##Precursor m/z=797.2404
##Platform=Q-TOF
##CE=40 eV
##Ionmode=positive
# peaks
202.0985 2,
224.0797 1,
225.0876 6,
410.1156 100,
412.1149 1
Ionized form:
[2M+Na]+
What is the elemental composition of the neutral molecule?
C19H21N3O4S
Top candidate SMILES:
c1cccc(-n2c(=O)c(NS(=O)(=O)c3ccc(OC)c(C)c3)c(C)n2C)c1
